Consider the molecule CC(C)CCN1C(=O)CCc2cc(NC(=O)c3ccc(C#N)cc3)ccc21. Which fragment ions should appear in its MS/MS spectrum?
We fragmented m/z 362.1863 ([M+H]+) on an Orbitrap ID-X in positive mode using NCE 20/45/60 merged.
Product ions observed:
41.0386:23[C3H5+] 43.0542:31[C3H7+] 71.0853:26[C5H11+] 122.0600:22[C7H8NO+] 130.0287:421[C8H4NO+] 146.0600:21[C9H8NO+] 162.0787:67[C9H10N2O+] 250.0975:44[C15H12N3O+] 274.0977:56[C17H12N3O+] 292.1081:504[C17H14N3O2+] 362.1857:999[C22H24N3O2+]
